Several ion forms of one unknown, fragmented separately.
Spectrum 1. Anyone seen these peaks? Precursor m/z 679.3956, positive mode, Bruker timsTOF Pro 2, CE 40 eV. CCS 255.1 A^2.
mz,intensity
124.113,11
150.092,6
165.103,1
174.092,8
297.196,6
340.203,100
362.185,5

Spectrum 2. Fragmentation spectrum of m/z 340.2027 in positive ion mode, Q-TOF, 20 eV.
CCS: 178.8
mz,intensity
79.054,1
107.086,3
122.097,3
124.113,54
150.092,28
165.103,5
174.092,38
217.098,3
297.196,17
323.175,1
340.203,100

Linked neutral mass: 339.1942 from 679.3956 as [2M+H]+, 339.1954 from 340.2027 as [M+H]+
Q: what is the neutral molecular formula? C20H25N3O2
Major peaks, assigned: from the [2M+H]+ precursor, 340.203 C20H26N3O2+, 297.196 C19H25N2O+, 174.092 C11H12NO+, 150.092 C9H12NO+, 124.113 C8H14N+
Which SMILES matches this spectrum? O=C(NCc1cccc(N2CCCC2=O)c1)N1CC2CC=CCC2C1
